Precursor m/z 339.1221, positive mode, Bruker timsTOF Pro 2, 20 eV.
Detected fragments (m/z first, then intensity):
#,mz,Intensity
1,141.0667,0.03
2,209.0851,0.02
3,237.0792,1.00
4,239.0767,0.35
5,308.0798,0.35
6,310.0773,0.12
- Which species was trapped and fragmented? [M+H]+
- What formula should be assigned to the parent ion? C15H20ClN4O3+
- Note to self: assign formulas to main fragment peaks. 308.0798 C14H15ClN3O3+; 237.0792 C12H14ClN2O+
- Which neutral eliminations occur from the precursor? CH5N (methylamine) to 308.0798
- Formula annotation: C15H19ClN4O3
- Structure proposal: CNC(=O)NC(=O)CN(C)C1CCN(c2ccccc2Cl)C1=O
